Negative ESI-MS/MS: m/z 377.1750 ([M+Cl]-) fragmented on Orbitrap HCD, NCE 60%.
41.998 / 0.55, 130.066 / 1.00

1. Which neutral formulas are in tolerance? C19H26N4O2 (+0.1 ppm), C11H30N6O4S (+2.0 ppm), C17H31N2O3P (-4.8 ppm); 18 CHNOPSFCl formulas within 5 ppm
2. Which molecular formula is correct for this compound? C19H26N4O2
3. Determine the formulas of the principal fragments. 41.998 CNO-
4. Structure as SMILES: c1(CCNC(=O)N2CCC(N(C)C(C)=O)CC2)cccc2[nH]ccc12
